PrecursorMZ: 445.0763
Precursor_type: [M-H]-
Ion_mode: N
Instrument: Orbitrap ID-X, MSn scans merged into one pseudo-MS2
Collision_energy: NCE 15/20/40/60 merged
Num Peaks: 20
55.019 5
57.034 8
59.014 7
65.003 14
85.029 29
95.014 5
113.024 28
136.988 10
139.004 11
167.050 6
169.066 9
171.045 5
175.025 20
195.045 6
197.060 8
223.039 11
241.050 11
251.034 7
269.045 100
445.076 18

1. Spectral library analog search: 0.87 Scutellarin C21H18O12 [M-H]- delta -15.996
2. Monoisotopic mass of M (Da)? 446.0849
3. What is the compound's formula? C21H18O11
4. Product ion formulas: 269.045 C15H9O5-; 175.025 C6H7O6-; 113.024 C5H5O3-; 85.029 C4H5O2-; 65.003 C4HO-
5. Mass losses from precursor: C6H8O6 (an anhydro-hexuronic acid) to 269.045
6. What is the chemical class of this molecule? Flavonoids / Flavonoid glycosides
7. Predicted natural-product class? Shikimates and Phenylpropanoids; Flavonoids; Flavones
8. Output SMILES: c1ccccc1-c1cc(=O)c2c(O)c(O)c(OC3OC(C(=O)O)C(O)C(O)C3O)cc2o1
9. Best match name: Baicalin
10. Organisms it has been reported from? Scutellaria baicalensis, Scutellaria lateriflora and others
